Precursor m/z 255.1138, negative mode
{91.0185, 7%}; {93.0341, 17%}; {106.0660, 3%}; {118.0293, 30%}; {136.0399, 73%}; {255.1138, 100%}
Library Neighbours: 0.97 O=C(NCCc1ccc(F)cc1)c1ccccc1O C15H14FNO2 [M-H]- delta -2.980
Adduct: [M-H]-
Neutral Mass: 256.1212
Formula: C15H16N2O2
Fragments: 136.0399 C7H6NO2-; 118.0293 C7H4NO-; 93.0341 C6H5O-
Smiles: c1(C(=O)NCCc2ccc(C)nc2)ccccc1O
Instrument: Bruker timsTOF Pro 2
Collision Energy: stepped 20/40/60 eV
Ccs: 163.6
